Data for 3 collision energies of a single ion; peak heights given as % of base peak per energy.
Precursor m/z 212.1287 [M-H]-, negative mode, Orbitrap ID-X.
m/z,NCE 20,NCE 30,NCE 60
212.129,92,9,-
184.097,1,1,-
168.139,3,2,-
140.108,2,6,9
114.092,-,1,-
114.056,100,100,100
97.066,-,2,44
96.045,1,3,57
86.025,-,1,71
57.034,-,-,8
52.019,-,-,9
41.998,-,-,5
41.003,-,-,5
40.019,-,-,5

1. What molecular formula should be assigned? C11H19NO3
2. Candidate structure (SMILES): CC(C)(C)CC(=O)NC1(C(=O)O)CCC1
